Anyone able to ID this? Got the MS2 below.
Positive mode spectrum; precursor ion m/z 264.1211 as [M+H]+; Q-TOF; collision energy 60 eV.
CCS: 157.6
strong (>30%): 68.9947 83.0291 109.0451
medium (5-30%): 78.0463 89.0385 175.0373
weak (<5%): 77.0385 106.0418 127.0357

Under [M+H]+, neutral M equals 264.1211 - 1.0073 = 263.1138 Da.
Tolerance 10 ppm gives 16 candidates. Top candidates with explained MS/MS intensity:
C7H14FN7O3 -1.5 ppm, 78%
C12H16F3NO2 +1.9 ppm, 96%
C15H18FNS -2.2 ppm, 74%
C15H15F2NO +6.3 ppm, 82%
C12H19F2NOS -6.5 ppm, 78%
C15H15F2NO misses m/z 68.9947; C12H16F3NO2 gets it as CF3+.
Note: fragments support C12H16F3NO2 best. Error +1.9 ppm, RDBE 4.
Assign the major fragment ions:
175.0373 C8H6F3O+, loss of C4H11NO
127.0357 C7H5F2+, loss of C5H12FNO2
89.0385 C7H5+, loss of C5H12F3NO2
78.0463 C6H6+, loss of C6H11F3NO2
77.0385 C6H5+, loss of C6H12F3NO2; phenyl
68.9947 CF3+, loss of C11H17NO2
Substructures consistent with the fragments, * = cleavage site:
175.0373 *Cc1cccc(OC(F)(F)F)c1
89.0385 *Cc1cccc(*)c1
78.0463 *c1cccc(*)c1
77.0385 *c1cccc(*)c1
The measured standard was (2S)-2-({[3-(trifluoromethoxy)phenyl]methyl}amino)butan-1-ol (C12H16F3NO2), SMILES CCC(CO)NCc1cccc(OC(F)(F)F)c1.
No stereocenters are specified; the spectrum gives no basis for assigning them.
